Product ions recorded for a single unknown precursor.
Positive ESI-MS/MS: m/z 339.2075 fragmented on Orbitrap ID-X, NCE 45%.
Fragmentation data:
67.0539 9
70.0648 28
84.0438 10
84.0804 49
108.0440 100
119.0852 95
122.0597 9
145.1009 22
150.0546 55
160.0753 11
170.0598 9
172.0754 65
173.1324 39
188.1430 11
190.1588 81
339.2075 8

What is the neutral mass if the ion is [M+H]+? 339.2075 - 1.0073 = 338.2002 Da.
Neutral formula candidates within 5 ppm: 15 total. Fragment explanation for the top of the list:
C14H26N8S +0.3 ppm, 56%
C18H27FN2O3 -1.0 ppm, 87%
C12H28FN6O2P +2.0 ppm, 40%
C21H26N2O2 +2.4 ppm, 100%
C16H27ClN6 +4.9 ppm, 71%
C21H26N2O2 accounts for the largest share of fragment intensity and is selected (+2.4 ppm, RDBE 10).
Main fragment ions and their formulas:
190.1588 C13H20N+, loss of C8H7NO2
173.1324 C13H17+, loss of C8H10N2O2
172.0754 C11H10NO+, loss of C10H17NO
150.0546 C8H8NO2+, loss of C13H19N
119.0852 C9H11+, loss of C12H16N2O2
108.0440 C6H6NO+, loss of C15H21NO
84.0804 C5H10N+, loss of C16H17NO2; tetrahydropyridinium (piperidine type)
Assign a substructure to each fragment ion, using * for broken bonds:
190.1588 *N1CCCC(c2ccc(CC)cc2)C1
173.1324 *CCCC(C*)c1ccc(CC)cc1
150.0546 *C(=O)CCc1ccc(=O)[nH]c1
119.0852 *C(*)c1ccc(CC)cc1
Formula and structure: C21H26N2O2; CCc1ccc(C2CCCN(C(=O)CCc3ccc(=O)[nH]c3)C2)cc1
